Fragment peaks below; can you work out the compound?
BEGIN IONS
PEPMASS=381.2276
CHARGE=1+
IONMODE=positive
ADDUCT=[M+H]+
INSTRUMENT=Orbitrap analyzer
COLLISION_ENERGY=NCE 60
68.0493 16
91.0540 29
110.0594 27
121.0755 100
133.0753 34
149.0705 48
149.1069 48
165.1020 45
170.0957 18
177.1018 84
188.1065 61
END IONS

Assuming [M+H]+, what neutral mass results? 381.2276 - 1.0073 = 380.2203 Da.
Neutral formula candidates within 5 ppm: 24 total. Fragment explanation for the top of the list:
C17H29ClN8 -0.1 ppm, 95%
C15H25FN10O +1.7 ppm, 100%
C22H28N4O2 -2.4 ppm, 100%
Fragment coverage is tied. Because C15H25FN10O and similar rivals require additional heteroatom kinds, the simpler C22H28N4O2 is chosen (-2.4 ppm; RDBE 11).
Fragment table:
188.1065 C12H14NO+, loss of C10H15N3O
177.1018 C10H13N2O+, loss of C12H16N2O
165.1020 C9H13N2O+, loss of C13H16N2O
149.1069 C9H13N2+, loss of C13H16N2O2
149.0705 C8H9N2O+, loss of C14H20N2O
133.0753 C8H9N2+, loss of C14H20N2O2
121.0755 C7H9N2+, loss of C15H20N2O2
110.0594 C6H8NO+, loss of C16H21N3O
91.0540 C7H7+, loss of C15H22N4O2; benzyl/tropylium
Formula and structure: C22H28N4O2; O=C(NCc1cccnc1N1CCOCC1)N1CCCC1Cc1ccccc1
